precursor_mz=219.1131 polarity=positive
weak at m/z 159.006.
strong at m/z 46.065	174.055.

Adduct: [M+H]+
Formula: C12H14N2O2
Smiles: CN(C)Cc1c[nH]c2ccc(C(=O)O)cc12
Instrument: Orbitrap ID-X
Collision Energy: 20% (normalized)
